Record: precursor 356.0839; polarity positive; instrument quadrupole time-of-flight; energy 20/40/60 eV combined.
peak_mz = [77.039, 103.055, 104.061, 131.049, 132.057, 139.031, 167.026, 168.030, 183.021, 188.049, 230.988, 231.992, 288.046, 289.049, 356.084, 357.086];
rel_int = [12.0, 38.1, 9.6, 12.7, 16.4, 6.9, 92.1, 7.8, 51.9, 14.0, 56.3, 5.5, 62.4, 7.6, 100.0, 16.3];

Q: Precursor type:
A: [M+H]+
Q: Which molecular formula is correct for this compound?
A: C15H18ClN3O3S
Q: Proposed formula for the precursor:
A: C15H19ClN3O3S+
Q: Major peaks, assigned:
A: 288.046 C12H15ClNO3S+; 230.988 C9H8ClO3S+; 167.026 C9H8ClO+; 139.031 C8H8Cl+; 131.049 C9H7O+; 103.055 C8H7+; 77.039 C6H5+
Q: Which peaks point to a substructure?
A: 77.039 = phenyl
Q: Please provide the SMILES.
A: CC1Cc2cc(S(=O)(=O)N(C)CCn3cccn3)cc(Cl)c2O1
